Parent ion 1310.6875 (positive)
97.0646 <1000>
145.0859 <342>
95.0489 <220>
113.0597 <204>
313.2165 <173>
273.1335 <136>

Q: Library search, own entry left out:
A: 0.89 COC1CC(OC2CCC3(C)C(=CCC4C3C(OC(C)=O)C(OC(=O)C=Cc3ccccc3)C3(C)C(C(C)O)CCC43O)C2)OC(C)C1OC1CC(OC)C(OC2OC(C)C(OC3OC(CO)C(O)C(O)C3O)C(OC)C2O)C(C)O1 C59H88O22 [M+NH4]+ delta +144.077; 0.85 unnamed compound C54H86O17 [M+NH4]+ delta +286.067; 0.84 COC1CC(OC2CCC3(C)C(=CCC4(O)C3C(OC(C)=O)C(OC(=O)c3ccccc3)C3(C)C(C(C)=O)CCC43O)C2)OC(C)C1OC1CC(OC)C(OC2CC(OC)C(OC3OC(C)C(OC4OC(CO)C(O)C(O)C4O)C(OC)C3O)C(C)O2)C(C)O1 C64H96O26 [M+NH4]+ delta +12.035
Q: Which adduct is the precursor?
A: [M+NH4]+
Q: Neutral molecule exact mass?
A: 1292.6554
Q: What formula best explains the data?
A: C66H100O25
Q: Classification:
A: Steroids and steroid derivatives / Steroidal glycosides
Q: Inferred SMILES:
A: O(C)C1CC(OC2C(C)OC(OC3C(C)OC(OC4CCC5(C)C(CCC6C5C(OC(C)=O)C(OC(=O)C=Cc5ccccc5)C5(C)C(C(C)=O)CCC65O)C4)CC3OC)CC2OC)OC(C)C1OC1OC(C)C(OC2OC(CO)C(O)C(O)C2O)C(OC)C1O
Q: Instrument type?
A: Orbitrap ID-X
Q: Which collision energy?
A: 20% (normalized)
